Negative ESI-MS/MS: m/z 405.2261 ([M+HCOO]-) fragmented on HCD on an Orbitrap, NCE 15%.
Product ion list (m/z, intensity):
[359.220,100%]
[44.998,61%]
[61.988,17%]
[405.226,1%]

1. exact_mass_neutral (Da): 360.2274
2. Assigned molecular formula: C18H28N6O2
3. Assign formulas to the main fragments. 359.220 C18H27N6O2-
4. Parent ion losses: CH2O2 (formic acid from the adduct) to 359.220
5. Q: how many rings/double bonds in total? 8
6. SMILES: Cn1cc(C(=O)Nc2cnn(CCN3CCOCC3)c2)c(C(C)(C)C)n1
